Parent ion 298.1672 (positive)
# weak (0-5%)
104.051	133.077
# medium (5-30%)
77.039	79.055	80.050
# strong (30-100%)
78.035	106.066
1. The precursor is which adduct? [M+H]+
2. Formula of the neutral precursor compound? C16H19N5O
3. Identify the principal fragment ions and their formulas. 106.066 C7H8N+, 80.050 C5H6N+, 78.035 C5H4N+, 77.039 C6H5+
4. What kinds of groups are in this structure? amide; pyridine; piperazine
5. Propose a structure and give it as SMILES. CCc1cccnc1C(=O)N1CCN(c2cnccn2)CC1
6. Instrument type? Bruker timsTOF Pro 2
7. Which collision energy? 60 eV
8. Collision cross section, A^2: 164.3
